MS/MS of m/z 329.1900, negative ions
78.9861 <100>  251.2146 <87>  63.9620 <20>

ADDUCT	[M-H]-
CANDIDATE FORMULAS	C16H30N2O3S (-1.3 ppm), C16H27F5O (-2.8 ppm), C10H28FN6O3P (+8.5 ppm); 24 CHNOPSFCl formulas within 10 ppm
FORMULA	C16H30N2O3S
FRAGMENTS	251.2146 C15H27N2O-; 78.9861 CH3O2S-; 63.9620 O2S-
SMILES	CS(=O)(=O)N1CCCCC1C(=O)NCC1CCCCCCC1
INSTRUMENT	Bruker timsTOF Pro 2
COLLISION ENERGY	40 eV
CCS	184.0
